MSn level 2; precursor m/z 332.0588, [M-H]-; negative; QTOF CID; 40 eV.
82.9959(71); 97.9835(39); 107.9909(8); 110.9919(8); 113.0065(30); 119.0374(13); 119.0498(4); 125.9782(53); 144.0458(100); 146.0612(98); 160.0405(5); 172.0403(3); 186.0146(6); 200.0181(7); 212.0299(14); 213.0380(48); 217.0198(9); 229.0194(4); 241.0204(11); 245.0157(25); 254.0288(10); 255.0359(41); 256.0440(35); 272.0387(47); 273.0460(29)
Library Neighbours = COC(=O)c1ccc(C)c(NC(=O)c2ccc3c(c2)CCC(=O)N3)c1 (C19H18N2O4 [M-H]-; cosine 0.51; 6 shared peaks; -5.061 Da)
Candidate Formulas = C16H15NO5S (-3.1 ppm), C11H14Cl2FN7 (-3.3 ppm), C12H16F5NS2 (+4.9 ppm), C17H11N5OS (-7.1 ppm); 77 CHNOPSFCl formulas within 10 ppm
Formula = C16H15NO5S
Fragments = 272.0387 C14H10NO3S-; 256.0440 C14H10NO2S-; 146.0612 C9H8NO-; 144.0458 C9H6NO-; 125.9782 C5H2O2S-; 113.0065 C5H5OS-; 97.9835 C4H2OS-; 82.9959 C4H3S-
Name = 2-(2,3-dihydro-1-benzofuran-5-yl)-2-[(3-methoxythiophen-2-yl)formamido]acetic acid
Smiles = COc1ccsc1C(=O)NC(C(=O)O)c1ccc2c(c1)CCO2
